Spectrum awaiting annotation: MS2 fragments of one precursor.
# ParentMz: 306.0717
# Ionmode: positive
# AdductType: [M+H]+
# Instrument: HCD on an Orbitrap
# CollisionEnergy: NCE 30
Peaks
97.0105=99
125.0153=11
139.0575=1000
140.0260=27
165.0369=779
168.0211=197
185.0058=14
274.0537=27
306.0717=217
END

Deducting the [M+H]+ adduct from the precursor gives 306.0717 - 1.0073 = 305.0644 Da.
Exam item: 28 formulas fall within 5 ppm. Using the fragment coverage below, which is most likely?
C16H16ClNOS +1.0 ppm, 99%
C15H16NO2PS +1.6 ppm, 99%
C14H12FN3O2S +3.3 ppm, 99%
Fragments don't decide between C16H16ClNOS and C15H16NO2PS here. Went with C16H16ClNOS (+1.0 ppm, RDBE 9).
Here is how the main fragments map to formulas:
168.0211 C8H7ClNO+, loss of C8H10S
165.0369 C9H9OS+, loss of C7H8ClN
139.0575 C8H11S+, loss of C8H6ClNO
97.0105 C5H5S+, loss of C11H12ClNO
Structural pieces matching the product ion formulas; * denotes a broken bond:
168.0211 *C(=O)Nc1cc(Cl)ccc1C
165.0369 *C(=O)c1csc2c1CCCC2
139.0575 *c1csc2c1CCCC2
Assigned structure Cc1ccc(Cl)cc1NC(=O)c1csc2c1CCCC2; molecular formula C16H16ClNOS.
